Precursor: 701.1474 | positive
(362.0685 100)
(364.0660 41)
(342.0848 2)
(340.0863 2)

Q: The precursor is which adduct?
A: [2M+Na]+
Q: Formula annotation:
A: C15H15ClFN3O3
Q: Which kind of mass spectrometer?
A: Bruker timsTOF Pro 2
Q: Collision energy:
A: 40 eV
Q: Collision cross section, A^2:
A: 247.0
